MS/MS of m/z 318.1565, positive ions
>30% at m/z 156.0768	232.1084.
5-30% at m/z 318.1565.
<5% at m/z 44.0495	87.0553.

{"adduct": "[M+H]+", "formula": "C15H19N5O3", "fragments": "232.1084 C12H14N3O2+; 156.0768 C6H10N3O2+", "smiles": "Cc1nn(CCNC(=O)N2CCNC2=O)c(C)c1-c1ccco1", "instrument": "Orbitrap ID-X", "collision_energy": "NCE 30%"}
